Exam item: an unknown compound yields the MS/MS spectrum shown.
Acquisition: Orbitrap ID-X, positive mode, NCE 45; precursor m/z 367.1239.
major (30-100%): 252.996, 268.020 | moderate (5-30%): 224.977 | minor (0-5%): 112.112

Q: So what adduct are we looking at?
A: [M+H]+
Q: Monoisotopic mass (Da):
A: 366.1169
Q: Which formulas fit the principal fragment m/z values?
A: 268.020 C12H11ClNO2S+; 252.996 C11H8ClNO2S+; 224.977 C10H6ClO2S+
Q: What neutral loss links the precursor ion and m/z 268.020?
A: C6H13N
Q: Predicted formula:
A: C18H23ClN2O2S
Q: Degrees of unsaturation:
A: 8
Q: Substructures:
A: amide; methoxy; tertiary amine; benzene ring; piperidine; thiophene; aryl chloride
Q: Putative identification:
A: 6-chloro-3-methoxy-N-[2-(2-methylpiperidin-1-yl)ethyl]-1-benzothiophene-2-carboxamide
Q: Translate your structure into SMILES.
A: C1CCCC(C)N1CCNC(=O)c1sc2cc(Cl)ccc2c1OC
